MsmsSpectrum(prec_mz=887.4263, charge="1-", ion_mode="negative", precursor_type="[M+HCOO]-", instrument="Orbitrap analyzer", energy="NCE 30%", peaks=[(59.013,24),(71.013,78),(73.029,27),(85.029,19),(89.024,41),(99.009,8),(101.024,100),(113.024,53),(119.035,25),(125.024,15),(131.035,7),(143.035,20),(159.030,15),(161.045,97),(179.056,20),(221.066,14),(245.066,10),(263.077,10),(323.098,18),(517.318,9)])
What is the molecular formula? C42H66O17
Origin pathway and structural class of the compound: Terpenoids; Steroids; Cardenolides
Name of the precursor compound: Echujin
Deduced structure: COC1CC(OC2CCC3(C)C(CCC4C3CCC3(C)C(C5=CC(=O)OC5)CCC43O)C2)OC(C)C1OC1OC(COC2OC(CO)C(O)C(O)C2O)C(O)C(O)C1O
Producer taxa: Nerium oleander
